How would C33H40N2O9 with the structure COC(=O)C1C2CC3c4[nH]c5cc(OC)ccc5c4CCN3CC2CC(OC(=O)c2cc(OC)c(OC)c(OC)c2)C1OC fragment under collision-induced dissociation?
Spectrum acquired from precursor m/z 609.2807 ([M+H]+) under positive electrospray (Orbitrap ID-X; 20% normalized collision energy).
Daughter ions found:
174.091 12
195.065 88
397.213 48
609.283 100
